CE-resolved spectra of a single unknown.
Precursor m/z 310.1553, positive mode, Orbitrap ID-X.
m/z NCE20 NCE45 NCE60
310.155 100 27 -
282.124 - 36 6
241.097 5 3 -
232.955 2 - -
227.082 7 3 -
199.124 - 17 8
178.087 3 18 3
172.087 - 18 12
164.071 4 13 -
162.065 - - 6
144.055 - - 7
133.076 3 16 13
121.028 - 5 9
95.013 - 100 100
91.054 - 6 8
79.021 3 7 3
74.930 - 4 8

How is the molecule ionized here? [M+H]+
Assign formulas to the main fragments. 282.124 C16H16N3O2+, 172.087 C10H10N3+, 164.071 C9H10NO2+, 133.076 C8H9N2+
Formula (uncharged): C18H19N3O2
Elucidated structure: CCOc1ccc(C=Nc2nc3ccccc3n2CC)c(O)c1
